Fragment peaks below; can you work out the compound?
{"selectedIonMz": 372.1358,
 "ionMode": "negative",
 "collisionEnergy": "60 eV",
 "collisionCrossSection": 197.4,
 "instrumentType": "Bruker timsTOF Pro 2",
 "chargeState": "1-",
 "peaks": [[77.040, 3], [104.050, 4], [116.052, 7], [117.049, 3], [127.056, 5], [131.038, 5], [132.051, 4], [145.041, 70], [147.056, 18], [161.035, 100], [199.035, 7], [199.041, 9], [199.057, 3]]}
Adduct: [M-H]-
Neutral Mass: 373.1426
Precursor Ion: C22H18N3O3-
Formula: C22H19N3O3
Rdbe: 15
Groups: amide, benzene ring, pyrimidine
Smiles: CC(NC(=O)Cn1c(=O)[nH]c(=O)c2ccccc21)c1ccc2ccccc2c1
